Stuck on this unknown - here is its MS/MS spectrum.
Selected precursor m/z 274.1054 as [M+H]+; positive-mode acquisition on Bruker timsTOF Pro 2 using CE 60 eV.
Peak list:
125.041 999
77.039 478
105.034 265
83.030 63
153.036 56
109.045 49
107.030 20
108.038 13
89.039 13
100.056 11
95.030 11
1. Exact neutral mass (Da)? 273.0977
2. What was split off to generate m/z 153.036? C5H9F2N
3. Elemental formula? C13H14F3NO2
4. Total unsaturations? 6
5. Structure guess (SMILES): O=C(O)c1ccc(CN2CCC(F)(F)CC2)cc1F
